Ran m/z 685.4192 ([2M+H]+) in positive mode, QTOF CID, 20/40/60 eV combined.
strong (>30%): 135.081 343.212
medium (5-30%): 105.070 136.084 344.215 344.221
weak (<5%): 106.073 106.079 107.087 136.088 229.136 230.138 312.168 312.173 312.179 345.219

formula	C19H26N4O2
rdbe	9
smiles	COc1ccc(C)cc1CNC1CCC(=O)N(C)C1c1ccnn1C
